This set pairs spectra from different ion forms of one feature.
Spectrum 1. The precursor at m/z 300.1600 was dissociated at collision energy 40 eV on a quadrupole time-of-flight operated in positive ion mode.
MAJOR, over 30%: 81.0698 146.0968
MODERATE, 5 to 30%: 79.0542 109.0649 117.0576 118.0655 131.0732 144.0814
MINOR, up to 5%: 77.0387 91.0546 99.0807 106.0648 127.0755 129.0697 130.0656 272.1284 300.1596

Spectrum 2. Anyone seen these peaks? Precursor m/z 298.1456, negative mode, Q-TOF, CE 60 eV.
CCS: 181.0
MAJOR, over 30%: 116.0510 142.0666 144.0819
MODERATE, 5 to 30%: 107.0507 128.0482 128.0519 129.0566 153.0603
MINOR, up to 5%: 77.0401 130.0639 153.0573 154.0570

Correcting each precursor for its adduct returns 299.1527 from 300.1600 as [M+H]+; 299.1529 from 298.1456 as [M-H]-.
Best-fit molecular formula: C18H21NO3. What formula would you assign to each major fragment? from the [M-H]- precursor, 144.0819 C10H10N-; 142.0666 C10H8N-; 129.0566 C6H9O3-; 128.0519 C9H6N-; 116.0510 C8H6N-. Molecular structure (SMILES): O=C(O)C1CCC(C(=O)N2CC3(CC3)c3ccccc32)CC1.
